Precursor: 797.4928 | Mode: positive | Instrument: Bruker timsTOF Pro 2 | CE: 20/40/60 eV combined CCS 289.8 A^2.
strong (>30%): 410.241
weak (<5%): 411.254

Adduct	[2M+Na]+
Formula	C22H33N3O3
Fragments	410.241 C22H33N3NaO3+
Rdbe	8
